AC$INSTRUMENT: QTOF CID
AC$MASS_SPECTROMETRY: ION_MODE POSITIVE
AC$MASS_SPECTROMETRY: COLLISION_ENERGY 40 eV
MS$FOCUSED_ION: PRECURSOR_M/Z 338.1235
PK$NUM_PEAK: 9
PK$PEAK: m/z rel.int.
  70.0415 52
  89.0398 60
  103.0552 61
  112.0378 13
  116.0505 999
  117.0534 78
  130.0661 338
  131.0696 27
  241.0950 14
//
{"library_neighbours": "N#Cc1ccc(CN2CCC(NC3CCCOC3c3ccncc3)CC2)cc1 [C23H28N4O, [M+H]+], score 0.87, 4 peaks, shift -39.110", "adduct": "[M+H]+", "formula": "C15H14F3N5O", "smiles": "CC(C(=O)N(Cc1ccc(C#N)cc1)CC(F)(F)F)n1cncn1"}
